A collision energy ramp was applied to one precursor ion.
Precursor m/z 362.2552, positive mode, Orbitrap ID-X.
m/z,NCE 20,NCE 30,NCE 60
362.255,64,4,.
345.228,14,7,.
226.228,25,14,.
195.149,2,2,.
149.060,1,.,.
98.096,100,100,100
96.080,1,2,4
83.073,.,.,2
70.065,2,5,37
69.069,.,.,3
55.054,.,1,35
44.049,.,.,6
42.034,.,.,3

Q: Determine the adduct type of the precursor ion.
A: [M+H]+
Q: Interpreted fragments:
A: 345.228 C19H29N4O2+, 226.228 C13H28N3+, 98.096 C6H12N+, 70.065 C4H8N+, 55.054 C4H7+
Q: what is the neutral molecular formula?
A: C19H31N5O2
Q: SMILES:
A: C1CC(N2CCC(CCNC(=O)c3ccc(C(N)=O)[nH]3)CC2)CCN1C
